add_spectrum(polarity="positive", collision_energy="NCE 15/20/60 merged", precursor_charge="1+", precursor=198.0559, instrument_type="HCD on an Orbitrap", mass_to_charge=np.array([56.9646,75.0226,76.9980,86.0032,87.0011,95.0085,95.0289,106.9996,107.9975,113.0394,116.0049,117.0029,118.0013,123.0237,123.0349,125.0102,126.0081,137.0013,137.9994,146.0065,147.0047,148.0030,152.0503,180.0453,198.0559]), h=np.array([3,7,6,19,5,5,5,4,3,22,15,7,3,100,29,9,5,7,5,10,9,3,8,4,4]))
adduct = [M+H]+
neutral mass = 197.0488
fragments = 180.0453 C9H7FNO2+; 152.0503 C8H7FNO+; 123.0237 C7H4FO+; 95.0289 C6H4F+; 75.0226 C6H3+
neutral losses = H2O (water) to 180.0453, CH2O2 (formic acid (or H2O + CO)) to 152.0503, C2H5NO2 (glycine) to 123.0237
formula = C9H8FNO3
groups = carboxylic acid, amide, benzene ring, aryl fluoride
smiles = O=C(O)CNC(=O)c1ccccc1F
